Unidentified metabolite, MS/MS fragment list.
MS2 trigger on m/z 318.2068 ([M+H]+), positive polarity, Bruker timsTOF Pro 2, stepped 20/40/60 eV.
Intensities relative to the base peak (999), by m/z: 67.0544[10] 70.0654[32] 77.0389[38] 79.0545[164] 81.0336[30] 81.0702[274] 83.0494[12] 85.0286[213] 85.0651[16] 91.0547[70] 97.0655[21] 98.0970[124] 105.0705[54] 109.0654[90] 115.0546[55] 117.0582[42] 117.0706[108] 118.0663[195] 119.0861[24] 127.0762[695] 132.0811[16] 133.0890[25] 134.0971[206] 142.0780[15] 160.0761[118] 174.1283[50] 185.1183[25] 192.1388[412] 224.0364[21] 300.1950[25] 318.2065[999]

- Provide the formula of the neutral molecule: C19H27NO3
- Substructures: amide, benzene ring, morpholine
- Propose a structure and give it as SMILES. Cc1ccccc1C1CN(C(=O)CCC2CCCO2)C(C)CO1
- Any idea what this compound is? 1-[5-methyl-2-(2-methylphenyl)morpholin-4-yl]-3-(oxolan-2-yl)propan-1-one
